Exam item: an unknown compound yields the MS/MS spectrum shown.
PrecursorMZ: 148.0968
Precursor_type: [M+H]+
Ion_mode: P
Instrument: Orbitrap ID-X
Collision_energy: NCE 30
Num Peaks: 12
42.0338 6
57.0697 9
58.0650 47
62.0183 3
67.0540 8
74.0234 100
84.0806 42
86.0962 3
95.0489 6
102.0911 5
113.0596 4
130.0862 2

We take [M+H]+, so the intact neutral weighs 148.0968 - 1.0073 = 147.0895 Da.
At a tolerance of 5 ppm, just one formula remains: C6H13NO3, with -0.1 ppm error and an RDBE of 1.
Fragment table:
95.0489 C6H7O+, loss of H7NO2
84.0806 C5H10N+, loss of CH4O3
74.0234 C2H4NO2+, loss of C4H10O
67.0540 C5H7+, loss of CH7NO3
58.0650 C3H8N+, loss of C3H6O3
57.0697 C4H9+, loss of C2H5NO3; butyl cation
42.0338 C2H4N+, loss of C4H10O3
Assigned: Hydroxyisoleucine / C6H13NO3 / CC(O)C(C)C(N)C(=O)O
Stereochemistry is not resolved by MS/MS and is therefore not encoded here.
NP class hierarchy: Amino acids and Peptides > Small peptides
In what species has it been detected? Trigonella foenum-graecum
